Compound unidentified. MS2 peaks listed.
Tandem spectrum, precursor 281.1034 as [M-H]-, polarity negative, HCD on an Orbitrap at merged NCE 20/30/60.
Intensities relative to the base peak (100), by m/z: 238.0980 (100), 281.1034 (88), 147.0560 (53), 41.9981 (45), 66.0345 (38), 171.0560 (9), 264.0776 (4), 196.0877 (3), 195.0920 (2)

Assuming [M-H]-, what neutral mass results? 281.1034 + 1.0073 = 282.1107 Da.
14 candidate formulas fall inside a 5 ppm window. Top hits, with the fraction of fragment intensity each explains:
C8H11FN10O +1.9 ppm, 59%
C7H15F5N4O2 -3.0 ppm, 41%
C15H14N4O2 -3.5 ppm, 100%
C7H16ClFN8O -4.6 ppm, 98%
Rather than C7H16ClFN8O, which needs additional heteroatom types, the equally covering C15H14N4O2 is selected (-3.5 ppm, RDBE 11).
Given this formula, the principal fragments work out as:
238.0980 C14H12N3O-, loss of isocyanic acid (CHNO)
171.0560 C10H7N2O-, loss of C5H6N2O
147.0560 C8H7N2O-, loss of C7H6N2O
66.0345 C4H4N-, loss of C11H9N3O2
41.9981 CNO-, loss of C14H13N3O; cyanate
Possible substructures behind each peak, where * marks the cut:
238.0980 *Nc1ccc2c(c1)C(=C(C)c1ccc[nH]1)C(=O)N2
171.0560 *Nc1ccc2c(c1)C(=C(*)C)C(=O)N2
147.0560 *NC(=O)C(*)=C(C)c1ccc[nH]1
66.0345 *c1ccc[nH]1
It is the C15H14N4O2 compound drawn as CC(=C1C(=O)Nc2ccc(NC(N)=O)cc21)c1ccc[nH]1.
